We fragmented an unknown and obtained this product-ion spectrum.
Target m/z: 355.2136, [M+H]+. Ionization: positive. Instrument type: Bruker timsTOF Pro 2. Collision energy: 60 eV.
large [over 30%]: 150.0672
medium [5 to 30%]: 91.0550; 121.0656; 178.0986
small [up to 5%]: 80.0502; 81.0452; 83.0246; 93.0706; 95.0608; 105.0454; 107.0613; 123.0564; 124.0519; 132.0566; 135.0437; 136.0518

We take [M+H]+, so the intact neutral weighs 355.2136 - 1.0073 = 354.2063 Da.
Formula: C20H26N4O2, +2.1 ppm, RDBE 10 (one of 39 candidates at 10 ppm).
Fragment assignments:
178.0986 C9H12N3O+, loss of C11H15NO
150.0672 C7H8N3O+, loss of C13H19NO
121.0656 C8H9O+, loss of C12H18N4O
91.0550 C7H7+, loss of C13H20N4O2; benzyl/tropylium
Structural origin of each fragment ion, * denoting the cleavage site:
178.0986 *C(=O)Nc1cc(C2CCC2)nn1C
121.0656 *Cc1ccccc1OC
91.0550 *Cc1ccccc1*
The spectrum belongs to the C20H26N4O2 compound COc1ccccc1CN(C(=O)Nc1cc(C2CCC2)nn1C)C1CC1.
